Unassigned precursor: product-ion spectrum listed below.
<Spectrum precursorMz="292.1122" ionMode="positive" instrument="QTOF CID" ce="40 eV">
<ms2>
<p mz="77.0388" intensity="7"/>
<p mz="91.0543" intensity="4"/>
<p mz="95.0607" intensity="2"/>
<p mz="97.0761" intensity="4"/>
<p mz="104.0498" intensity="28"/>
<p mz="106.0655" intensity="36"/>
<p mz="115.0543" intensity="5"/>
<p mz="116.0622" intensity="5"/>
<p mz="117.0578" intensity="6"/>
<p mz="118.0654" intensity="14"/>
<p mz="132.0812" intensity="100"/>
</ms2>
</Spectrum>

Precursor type [M+H]+; M(neutral) = 292.1122 - 1.0073 = 291.1049 Da.
Taking C14H17N3O2S from the 35 candidates at 10 ppm (+2.7 ppm error, RDBE 8).
Taking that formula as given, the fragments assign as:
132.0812 C9H10N+, loss of C5H8N2O2S
115.0543 C9H7+, loss of C5H11N3O2S
106.0655 C7H8N+, loss of C7H10N2O2S
104.0498 C7H6N+, loss of C7H12N2O2S
77.0388 C6H5+, loss of C8H13N3O2S; phenyl
Answer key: 1,2-dimethyl-N-phenyl-N-(prop-2-en-1-yl)-1H-imidazole-4-sulfonamide (C14H17N3O2S); SMILES C=CCN(c1ccccc1)S(=O)(=O)c1cn(C)c(C)n1
